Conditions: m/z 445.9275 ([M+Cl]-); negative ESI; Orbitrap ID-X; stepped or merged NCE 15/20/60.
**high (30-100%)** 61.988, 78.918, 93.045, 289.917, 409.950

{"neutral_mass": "410.9582", "precursor_ion": "C15H15Br2ClN3O-", "neutral_losses": "ClH (hydrogen chloride) to 409.950", "diagnostic_ions": "78.918 = bromide", "formula": "C15H15Br2N3O", "smiles": "CC(C)c1cc(Br)c(NC(=O)Nc2cccnc2)c(Br)c1"}
